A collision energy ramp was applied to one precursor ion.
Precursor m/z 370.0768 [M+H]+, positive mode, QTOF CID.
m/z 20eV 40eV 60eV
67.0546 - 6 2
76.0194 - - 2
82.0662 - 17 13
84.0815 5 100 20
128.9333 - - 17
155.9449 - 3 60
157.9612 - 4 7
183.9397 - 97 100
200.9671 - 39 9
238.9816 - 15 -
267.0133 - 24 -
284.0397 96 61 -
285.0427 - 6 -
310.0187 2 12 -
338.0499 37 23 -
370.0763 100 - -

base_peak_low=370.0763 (C15H21BrN3O3+); base_peak_high=183.9397 (C6H3BrNO+)
Fragments	338.0499 C14H17BrN3O2+, 310.0187 C12H13BrN3O2+, 284.0397 C11H15BrN3O+, 267.0133 C11H12BrN2O+, 238.9816 C9H8BrN2O+, 200.9671 C6H6BrN2O+, 183.9397 C6H3BrNO+, 155.9449 C5H3BrN+
Formula	C15H20BrN3O3
Smiles	Brc1cnccc1C(=O)NC1CCN(C(=O)CCOC)CC1
